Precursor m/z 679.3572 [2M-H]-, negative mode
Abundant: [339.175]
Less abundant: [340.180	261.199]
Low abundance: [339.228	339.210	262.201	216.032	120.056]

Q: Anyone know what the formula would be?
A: C17H28N2O3S
Q: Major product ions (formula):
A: 339.175 C17H27N2O3S-
Q: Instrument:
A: Bruker timsTOF Pro 2
Q: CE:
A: 20/40/60 eV combined
Q: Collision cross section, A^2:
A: 253.6
